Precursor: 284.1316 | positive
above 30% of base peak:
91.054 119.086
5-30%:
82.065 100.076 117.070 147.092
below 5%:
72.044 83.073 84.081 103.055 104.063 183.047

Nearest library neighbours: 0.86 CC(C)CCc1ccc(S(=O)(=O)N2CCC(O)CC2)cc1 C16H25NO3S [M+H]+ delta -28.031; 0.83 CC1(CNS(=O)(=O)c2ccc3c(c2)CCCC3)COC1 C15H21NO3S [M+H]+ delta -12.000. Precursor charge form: [M+H]+. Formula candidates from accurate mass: C14H21NO3S (+0.4 ppm), C12H23F2NS2 (+1.1 ppm), C11H22FNO4S (-3.7 ppm), C12H18FN5S (-8.4 ppm), C11H23Cl2N3O (+8.9 ppm); 22 CHNOPSFCl formulas within 10 ppm. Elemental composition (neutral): C14H21NO3S. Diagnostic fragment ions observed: 91.054 = benzyl/tropylium, 84.081 = tetrahydropyridinium (piperidine type). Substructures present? alcohol; sulfonamide; benzene ring; piperidine. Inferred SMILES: CCCc1ccc(S(=O)(=O)N2CCC(O)CC2)cc1. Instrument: Bruker timsTOF Pro 2. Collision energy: 40 eV. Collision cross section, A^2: 165.4.
